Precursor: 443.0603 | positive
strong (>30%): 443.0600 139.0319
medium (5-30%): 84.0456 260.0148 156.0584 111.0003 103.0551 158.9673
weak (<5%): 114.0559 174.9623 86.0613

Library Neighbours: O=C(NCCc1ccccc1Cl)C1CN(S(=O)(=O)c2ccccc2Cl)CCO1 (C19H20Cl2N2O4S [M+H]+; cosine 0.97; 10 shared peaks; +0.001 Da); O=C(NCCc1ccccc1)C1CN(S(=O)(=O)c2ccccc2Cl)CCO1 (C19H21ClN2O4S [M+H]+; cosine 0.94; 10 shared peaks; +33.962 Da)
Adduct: [M+H]+
Neutral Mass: 442.0521
Candidate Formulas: C22H13ClF2N2O4 (-0.4 ppm), C19H20Cl2N2O4S (+2.1 ppm), C13H22Cl2F2N2O6S (-3.0 ppm), C11H19Cl2F3N6O3S (-8.7 ppm), C20H15FN4O3S2 (-8.9 ppm); 373 CHNOPSFCl formulas within 10 ppm
Formula: C19H20Cl2N2O4S
Fragments: 260.0148 C10H11ClNO3S+; 156.0584 C8H11ClN+; 111.0003 C6H4Cl+; 103.0551 C8H7+; 84.0456 C4H6NO+
Smiles: O=C(NCCc1ccc(Cl)cc1)C1CN(S(=O)(=O)c2ccccc2Cl)CCO1
Instrument: Bruker timsTOF Pro 2
Collision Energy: 20/40/60 eV combined
Ccs: 193.2
